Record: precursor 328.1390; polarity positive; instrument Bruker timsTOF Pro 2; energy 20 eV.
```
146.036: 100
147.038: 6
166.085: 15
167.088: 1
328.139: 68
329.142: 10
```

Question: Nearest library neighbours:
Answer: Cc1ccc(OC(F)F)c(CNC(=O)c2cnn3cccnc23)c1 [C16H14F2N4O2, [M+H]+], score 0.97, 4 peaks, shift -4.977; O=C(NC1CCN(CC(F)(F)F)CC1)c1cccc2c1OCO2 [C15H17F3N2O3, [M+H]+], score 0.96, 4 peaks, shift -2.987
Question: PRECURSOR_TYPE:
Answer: [M+H]+
Question: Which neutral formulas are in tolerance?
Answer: C9H22N5O6P (+2.9 ppm), C14H16F3N5O (+3.1 ppm), C11H17N7O5 (+8.0 ppm); 40 CHNOPSFCl formulas within 10 ppm
Question: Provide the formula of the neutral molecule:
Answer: C14H16F3N5O
Question: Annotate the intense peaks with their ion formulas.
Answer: 166.085 C7H11F3N+; 146.036 C7H4N3O+
Question: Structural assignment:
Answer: C(F)(F)(F)CN1CCC(NC(=O)c2cnn3ccncc23)CC1
Question: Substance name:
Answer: N-[1-(2,2,2-trifluoroethyl)piperidin-4-yl]pyrazolo[1,5-a]pyrazine-3-carboxamide
